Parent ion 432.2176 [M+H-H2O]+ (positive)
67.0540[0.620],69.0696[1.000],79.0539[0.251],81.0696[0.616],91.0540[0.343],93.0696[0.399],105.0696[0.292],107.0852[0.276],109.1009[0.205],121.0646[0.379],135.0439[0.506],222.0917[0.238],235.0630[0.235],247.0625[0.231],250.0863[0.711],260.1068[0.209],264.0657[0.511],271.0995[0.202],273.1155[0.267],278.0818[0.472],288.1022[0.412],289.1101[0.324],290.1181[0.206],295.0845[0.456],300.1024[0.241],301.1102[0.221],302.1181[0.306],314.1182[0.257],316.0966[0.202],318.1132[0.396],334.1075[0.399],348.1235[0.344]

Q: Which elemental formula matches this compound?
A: C27H31NO5
Q: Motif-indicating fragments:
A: 69.0696 = prenyl cation
Q: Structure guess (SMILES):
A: COc1ccc(C2(O)c3c(ccc4c3OC(C)(CCC=C(C)C)C=C4)NC(=O)C2OC)cc1
Q: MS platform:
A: Orbitrap ID-X
Q: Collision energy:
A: NCE 60
